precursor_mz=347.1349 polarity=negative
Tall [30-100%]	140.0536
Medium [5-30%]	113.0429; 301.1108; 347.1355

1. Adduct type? [M-H]-
2. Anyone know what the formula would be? C17H21FN4OS
3. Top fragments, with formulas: 301.1108 C15H17N4OS-; 140.0536 C7H10NS-
4. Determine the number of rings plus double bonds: 9
5. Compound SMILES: CC(C)(C)c1ncsc1C(=O)NC1CCN(c2ncccc2F)C1
6. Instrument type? Bruker timsTOF Pro 2
7. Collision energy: 20 eV
8. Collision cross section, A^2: 187.2
